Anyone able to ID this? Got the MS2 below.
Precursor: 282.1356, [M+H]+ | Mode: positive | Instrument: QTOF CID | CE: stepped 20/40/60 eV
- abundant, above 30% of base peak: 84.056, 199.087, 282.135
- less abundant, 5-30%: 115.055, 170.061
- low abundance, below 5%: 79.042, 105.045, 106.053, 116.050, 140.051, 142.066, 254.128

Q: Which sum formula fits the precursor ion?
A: C15H16N5O+
Q: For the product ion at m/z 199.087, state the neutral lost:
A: C3H5N3
Q: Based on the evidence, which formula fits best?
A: C15H15N5O
Q: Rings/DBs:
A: 11
Q: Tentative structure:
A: Cn1nncc1CNc1ccc(Oc2ccccc2)cn1
